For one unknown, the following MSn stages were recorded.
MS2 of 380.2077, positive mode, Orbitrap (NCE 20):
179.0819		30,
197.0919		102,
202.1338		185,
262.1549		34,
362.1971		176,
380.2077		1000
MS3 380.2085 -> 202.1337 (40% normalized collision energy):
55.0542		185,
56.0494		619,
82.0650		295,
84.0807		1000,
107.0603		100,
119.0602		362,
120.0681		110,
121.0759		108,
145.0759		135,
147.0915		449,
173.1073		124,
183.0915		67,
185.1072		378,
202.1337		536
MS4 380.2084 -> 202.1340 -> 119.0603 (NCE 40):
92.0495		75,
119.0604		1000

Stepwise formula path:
C21H26N5O2+ -(C9H10N2O2)-> C12H16N3+ -(C5H9N)-> C7H7N2+
1. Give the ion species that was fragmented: [M+H]+
2. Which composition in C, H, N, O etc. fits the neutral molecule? C21H25N5O2
3. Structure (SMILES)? CC1Cc2c(C(=O)N3CCC(c4c[nH]c5ncccc45)CC3)n[nH]c2C(C)O1
